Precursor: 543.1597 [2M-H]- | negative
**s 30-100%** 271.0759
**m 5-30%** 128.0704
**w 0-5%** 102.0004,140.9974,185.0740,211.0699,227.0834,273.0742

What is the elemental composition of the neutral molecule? C11H16N2O4S. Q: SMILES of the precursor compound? CC1(C(=O)O)CCCN1C(=O)CN1CSCC1=O. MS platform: Bruker timsTOF Pro 2. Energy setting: 20/40/60 eV combined. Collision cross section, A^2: 216.1.
